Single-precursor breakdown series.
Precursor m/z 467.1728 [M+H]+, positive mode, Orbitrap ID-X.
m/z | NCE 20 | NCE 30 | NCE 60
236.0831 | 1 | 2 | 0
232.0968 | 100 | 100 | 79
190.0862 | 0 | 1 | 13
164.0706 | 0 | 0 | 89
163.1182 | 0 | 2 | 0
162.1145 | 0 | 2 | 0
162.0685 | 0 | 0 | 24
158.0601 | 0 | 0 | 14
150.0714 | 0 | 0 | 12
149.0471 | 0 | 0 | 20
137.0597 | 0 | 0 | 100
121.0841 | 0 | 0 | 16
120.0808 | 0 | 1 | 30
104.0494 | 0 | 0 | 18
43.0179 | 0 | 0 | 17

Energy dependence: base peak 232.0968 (C13H14NO3+) at low CE -> 137.0597 (C8H9O2+) at high CE.
1. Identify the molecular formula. C24H23FN4O5
2. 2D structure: COc1cccc(-c2nc(COC(=O)c3nnn(-c4ccc(C)c(F)c4)c3C)c(C)o2)c1OC
